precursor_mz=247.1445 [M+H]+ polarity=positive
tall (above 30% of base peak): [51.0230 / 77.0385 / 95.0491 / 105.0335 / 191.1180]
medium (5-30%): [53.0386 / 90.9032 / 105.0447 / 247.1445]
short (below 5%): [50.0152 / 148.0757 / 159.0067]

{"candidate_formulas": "C7H18N8S (-1.2 ppm), C14H18N2O2 (+1.6 ppm), C11H19FN2O3 (-3.0 ppm)", "formula": "C14H18N2O2", "fragments": "191.1180 C11H15N2O+; 148.0757 C9H10NO+; 105.0447 C6H5N2+; 105.0335 C7H5O+; 95.0491 C6H7O+; 77.0385 C6H5+; 53.0386 C4H5+; 51.0230 C4H3+", "diagnostic_ions": "105.0335 = benzoyl, 77.0385 = phenyl", "class": "Benzenoids > Benzene and substituted derivatives > Benzoic acids and derivatives", "smiles": "CCC(=O)N1CCN(C(=O)c2ccccc2)CC1", "name": "Sunifiram", "instrument": "Orbitrap ID-X, MSn scans merged into one pseudo-MS2", "collision_energy": "stepped or merged NCE 15/20/40/60"}
